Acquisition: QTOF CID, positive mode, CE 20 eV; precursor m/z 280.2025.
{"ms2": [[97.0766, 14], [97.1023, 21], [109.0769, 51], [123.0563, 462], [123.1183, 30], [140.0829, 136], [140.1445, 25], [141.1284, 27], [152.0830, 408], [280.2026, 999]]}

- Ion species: [M+H]+
- What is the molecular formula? C15H25N3O2
- Exercise: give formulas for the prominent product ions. 152.0830 C7H10N3O+, 140.0829 C6H10N3O+, 123.0563 C6H7N2O+
- Total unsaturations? 5
- SMILES: Cc1cc(C(=O)NCC2CCOC2C(C)(C)C)n(C)n1
